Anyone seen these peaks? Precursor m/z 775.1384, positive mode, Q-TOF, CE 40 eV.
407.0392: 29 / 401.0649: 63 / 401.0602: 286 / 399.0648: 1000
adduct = [2M+Na]+
formula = C17H17ClN4O2S
rdbe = 11
